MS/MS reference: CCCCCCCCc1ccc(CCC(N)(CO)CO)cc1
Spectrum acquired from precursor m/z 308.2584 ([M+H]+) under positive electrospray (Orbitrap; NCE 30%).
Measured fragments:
Mass	Intensity
57.0696	63
71.0852	60
105.0695	97
131.0852	25
143.0852	60
157.1008	35
243.2104	19
255.2103	100
